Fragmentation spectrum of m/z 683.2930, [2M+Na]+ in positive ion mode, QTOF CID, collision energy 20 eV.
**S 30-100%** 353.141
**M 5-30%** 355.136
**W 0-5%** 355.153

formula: C17H22N4OS
